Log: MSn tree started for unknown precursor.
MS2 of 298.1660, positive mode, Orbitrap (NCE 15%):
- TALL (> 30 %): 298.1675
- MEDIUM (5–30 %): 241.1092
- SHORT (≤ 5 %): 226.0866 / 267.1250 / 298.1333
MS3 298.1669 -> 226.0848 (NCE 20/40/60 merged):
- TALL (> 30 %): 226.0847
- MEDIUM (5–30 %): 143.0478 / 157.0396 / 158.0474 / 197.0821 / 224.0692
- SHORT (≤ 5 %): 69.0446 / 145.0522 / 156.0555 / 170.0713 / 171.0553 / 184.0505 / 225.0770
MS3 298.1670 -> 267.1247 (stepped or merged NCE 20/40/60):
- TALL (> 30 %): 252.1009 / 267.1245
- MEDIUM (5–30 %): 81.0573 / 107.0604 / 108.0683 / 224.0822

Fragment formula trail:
C16H20N5O+ -(C4H10N)-> C12H10N4O+
C16H20N5O+ -(CH5N)-> C15H15N4O+
adduct	[M+H]+
formula	C16H19N5O
class	Organic nitrogen compounds > Organonitrogen compounds > Amines
name	Pipofezine
smiles	CN1CCN(c2cc3c(nn2)Oc2ccccc2N3C)CC1
